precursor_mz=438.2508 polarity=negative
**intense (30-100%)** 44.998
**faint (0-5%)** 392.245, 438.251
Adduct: [M+HCOO]-
Candidate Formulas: C23H39NS2 (+0.5 ppm), C23H31N5O (-0.7 ppm), C18H31F4N5 (+2.6 ppm), C20H32FN5O2 (-3.6 ppm), C21H36N3O2P (-4.9 ppm); 13 CHNOPSFCl formulas within 5 ppm
Formula: C23H31N5O
Smiles: Cc1ccc2c(c1)C(NC(=O)NC1CCN(c3cc(C)nc(C)n3)CC1)CCC2
Instrument: Orbitrap ID-X
Collision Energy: NCE 15%
